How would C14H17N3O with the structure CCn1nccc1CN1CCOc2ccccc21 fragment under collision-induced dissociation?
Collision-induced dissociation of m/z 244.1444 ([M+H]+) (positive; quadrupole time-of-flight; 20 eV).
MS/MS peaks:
**strong (>30%)** 244.145; 148.076; 110.084; 109.077
**medium (5-30%)** 135.068; 95.061; 82.053; 81.045
Ion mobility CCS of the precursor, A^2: 156.1
